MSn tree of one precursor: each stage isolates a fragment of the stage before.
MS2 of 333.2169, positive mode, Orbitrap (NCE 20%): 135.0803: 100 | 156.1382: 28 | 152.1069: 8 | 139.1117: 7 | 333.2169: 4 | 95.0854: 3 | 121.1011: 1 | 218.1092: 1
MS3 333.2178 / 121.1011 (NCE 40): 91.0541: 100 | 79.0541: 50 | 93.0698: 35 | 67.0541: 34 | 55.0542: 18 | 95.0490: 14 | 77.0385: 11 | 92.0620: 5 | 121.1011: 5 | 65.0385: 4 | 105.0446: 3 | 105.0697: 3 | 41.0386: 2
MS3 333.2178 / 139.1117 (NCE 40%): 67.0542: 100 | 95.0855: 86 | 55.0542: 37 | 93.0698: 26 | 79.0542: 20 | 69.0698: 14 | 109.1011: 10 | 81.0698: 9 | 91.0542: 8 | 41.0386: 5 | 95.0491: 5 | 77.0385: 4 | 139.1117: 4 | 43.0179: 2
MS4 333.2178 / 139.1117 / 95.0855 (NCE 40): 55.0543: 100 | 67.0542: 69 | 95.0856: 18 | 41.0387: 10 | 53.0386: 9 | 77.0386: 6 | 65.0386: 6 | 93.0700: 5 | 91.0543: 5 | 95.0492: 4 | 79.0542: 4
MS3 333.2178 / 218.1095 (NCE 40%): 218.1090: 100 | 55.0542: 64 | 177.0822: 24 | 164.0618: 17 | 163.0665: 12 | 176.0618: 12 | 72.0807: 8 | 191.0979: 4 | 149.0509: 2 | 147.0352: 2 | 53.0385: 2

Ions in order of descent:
C19H29N2O3+, minus C10H16N2O3 gives C9H13+
C19H29N2O3+, minus C10H14N2O2 gives C9H15O+, minus C2H4O gives C7H11+
Adduct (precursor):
[M+H]+
What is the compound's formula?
C19H28N2O3
Any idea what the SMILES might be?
C1CC(NC(=O)NCc2ccc(C)c(OC)c2)C2(C1)CCOCC2
